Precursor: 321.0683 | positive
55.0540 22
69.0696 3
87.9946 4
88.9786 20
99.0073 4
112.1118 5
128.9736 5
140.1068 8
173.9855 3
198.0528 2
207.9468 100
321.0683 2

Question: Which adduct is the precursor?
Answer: [M+H]+
Question: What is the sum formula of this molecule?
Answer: C12H17ClN2O4S
Question: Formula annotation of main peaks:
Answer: 207.9468 C5H3ClNO4S+, 140.1068 C8H14NO+, 128.9736 C5H2ClO2+, 112.1118 C7H14N+, 55.0540 C4H7+
Question: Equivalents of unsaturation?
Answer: 5
Question: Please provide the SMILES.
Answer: CCC1CCCN(C(=O)c2cc(S(N)(=O)=O)oc2Cl)C1
Question: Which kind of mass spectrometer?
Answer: Orbitrap ID-X
Question: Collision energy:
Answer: NCE 45%
